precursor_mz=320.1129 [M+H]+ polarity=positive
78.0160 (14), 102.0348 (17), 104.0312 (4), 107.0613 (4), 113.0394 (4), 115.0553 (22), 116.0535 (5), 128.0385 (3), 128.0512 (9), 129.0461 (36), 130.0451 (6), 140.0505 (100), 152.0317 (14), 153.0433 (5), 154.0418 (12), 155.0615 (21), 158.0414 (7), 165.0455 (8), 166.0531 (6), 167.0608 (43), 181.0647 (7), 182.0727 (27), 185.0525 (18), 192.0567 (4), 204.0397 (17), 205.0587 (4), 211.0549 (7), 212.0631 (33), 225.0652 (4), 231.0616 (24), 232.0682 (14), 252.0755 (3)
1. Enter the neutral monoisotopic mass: 319.1045
2. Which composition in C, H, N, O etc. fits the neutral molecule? C15H12F3N5
3. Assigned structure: FC(F)(F)c1nc(N2CC(n3cccn3)C2)c2ccccc2n1
4. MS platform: Bruker timsTOF Pro 2
5. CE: 60 eV
6. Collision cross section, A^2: 168.2
